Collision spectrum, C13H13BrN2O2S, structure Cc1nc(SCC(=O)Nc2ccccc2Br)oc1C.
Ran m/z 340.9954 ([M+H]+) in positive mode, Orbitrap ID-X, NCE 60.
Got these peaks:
Dominant, >30%: 55.054 82.065 100.021 [C4H6NS+] 128.016 [C5H6NOS+] 142.032 [C6H8NOS+]
Intermediate, 5-30%: 42.034 [C2H4N+] 54.034 [C3H4N+] 58.995 [C2H3S+] 98.060 [C5H8NO+] 170.027 [C7H8NO2S+] 183.975 [C7H7BrN+]
Minor, <5%: 41.038 53.038 67.041 [C4H5N+] 105.057 [C7H7N+] 132.044 [C8H6NO+] 133.052 [C8H7NO+] 134.060 [C8H8NO+] 171.975 [C6H7BrN+] 209.955 [C8H5BrNO+]
